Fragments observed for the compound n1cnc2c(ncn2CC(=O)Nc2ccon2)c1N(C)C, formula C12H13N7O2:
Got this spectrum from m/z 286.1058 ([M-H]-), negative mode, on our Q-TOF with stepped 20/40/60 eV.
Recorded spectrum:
83.0216;8, 83.0259;10, 90.0085;9, 105.0340;11, 117.0202;6, 119.0350;23, 132.0437;15, 162.0785;100, 177.0949;6, 286.1063;13
CCS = 179.2
